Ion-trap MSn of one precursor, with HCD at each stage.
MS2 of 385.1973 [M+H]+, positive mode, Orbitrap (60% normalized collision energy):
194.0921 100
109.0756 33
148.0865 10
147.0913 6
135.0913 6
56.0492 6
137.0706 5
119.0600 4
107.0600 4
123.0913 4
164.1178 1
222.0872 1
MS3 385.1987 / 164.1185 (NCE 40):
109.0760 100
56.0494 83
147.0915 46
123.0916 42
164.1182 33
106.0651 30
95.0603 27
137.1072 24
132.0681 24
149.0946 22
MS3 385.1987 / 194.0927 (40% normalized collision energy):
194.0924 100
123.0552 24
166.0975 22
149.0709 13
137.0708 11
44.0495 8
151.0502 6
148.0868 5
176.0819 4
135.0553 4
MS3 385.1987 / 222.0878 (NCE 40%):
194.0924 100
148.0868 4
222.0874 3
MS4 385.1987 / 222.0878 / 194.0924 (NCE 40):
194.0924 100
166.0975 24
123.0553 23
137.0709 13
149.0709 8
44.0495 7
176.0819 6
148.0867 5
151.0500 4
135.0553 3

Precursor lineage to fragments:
C19H25N6O3+, minus C10H11N3O3 gives C9H14N3+
C19H25N6O3+, minus C10H13N3O gives C9H12N3O2+
{"formula": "C19H24N6O3", "smiles": "Cc1c(C2OCCC2NC(=O)c2cc(N3CCNC(=O)C3)ccn2)cnn1C"}
